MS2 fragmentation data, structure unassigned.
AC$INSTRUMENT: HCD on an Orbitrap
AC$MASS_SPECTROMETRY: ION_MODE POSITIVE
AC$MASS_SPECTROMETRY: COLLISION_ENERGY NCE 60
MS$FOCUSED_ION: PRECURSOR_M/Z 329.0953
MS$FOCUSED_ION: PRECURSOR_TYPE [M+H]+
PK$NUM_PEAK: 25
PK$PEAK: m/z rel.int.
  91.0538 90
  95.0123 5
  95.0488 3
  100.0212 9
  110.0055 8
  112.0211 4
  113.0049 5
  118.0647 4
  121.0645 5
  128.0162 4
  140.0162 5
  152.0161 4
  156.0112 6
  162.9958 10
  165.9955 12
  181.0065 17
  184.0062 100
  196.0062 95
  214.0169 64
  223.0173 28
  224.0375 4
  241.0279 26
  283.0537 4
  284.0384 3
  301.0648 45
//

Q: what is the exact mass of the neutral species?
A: 328.0882
Q: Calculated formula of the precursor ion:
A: C17H17N2O3S+
Q: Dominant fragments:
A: 301.0648 C15H13N2O3S+, 223.0173 C9H7N2O3S+, 181.0065 C7H5N2O2S+, 162.9958 C7H3N2OS+, 91.0538 C7H7+
Q: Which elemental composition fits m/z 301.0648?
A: C15H13N2O3S+
Q: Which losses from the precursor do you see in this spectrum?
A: C2H4 (ethylene) to 301.0648
Q: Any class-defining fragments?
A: 91.0538 = benzyl/tropylium
Q: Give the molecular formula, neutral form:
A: C17H16N2O3S
Q: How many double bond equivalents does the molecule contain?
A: 11
Q: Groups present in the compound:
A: ester, benzene ring, thiophene, pyrimidine
Q: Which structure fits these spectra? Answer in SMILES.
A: CCOC(=O)c1sc2nc(Cc3ccccc3)[nH]c(=O)c2c1C
